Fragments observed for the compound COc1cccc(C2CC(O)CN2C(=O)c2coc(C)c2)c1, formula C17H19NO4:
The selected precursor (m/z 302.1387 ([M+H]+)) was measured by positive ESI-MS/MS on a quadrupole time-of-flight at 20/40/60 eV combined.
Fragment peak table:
Product m/z,Abundance
81.0337,5
109.0289,100
115.0541,2
116.0619,2
126.0552,3
127.0547,4
135.0808,2
144.0575,11
159.0810,27
168.0663,8
194.0820,3
302.1398,53
Ion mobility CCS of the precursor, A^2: 169.8
